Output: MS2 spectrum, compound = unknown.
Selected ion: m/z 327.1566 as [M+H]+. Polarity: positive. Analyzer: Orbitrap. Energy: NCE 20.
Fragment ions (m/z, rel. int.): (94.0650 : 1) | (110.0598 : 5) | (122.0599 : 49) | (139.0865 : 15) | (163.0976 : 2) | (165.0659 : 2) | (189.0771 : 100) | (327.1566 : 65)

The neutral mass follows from [M+H]+ as 327.1566 - 1.0073 = 326.1493 Da.
25 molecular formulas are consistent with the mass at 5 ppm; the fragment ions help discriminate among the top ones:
C16H18N6O2 +0.6 ppm, 100%
C16H26N2OS2 +2.0 ppm, 98%
C13H19FN6O3 -2.9 ppm, 100%
C14H23N4O3P -4.5 ppm, 100%
Result: C16H18N6O2 (+0.6 ppm, RDBE 11). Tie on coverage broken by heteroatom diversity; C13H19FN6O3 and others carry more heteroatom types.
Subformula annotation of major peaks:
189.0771 C9H9N4O+, loss of C7H10N2O
139.0865 C7H11N2O+, loss of C9H8N4O
122.0599 C7H8NO+, loss of C9H11N5O
110.0598 C6H8NO+, loss of C10H11N5O
Fragments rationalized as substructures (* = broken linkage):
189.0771 *C(=O)Nc1cnc2c(c1)c(C)nn2C
139.0865 *NCc1cccnc1OC
122.0599 *Cc1cccnc1OC
110.0598 *c1cccnc1OC
Annotation: n1cc(NC(=O)NCc2cccnc2OC)cc2c(C)nn(C)c12, C16H18N6O2
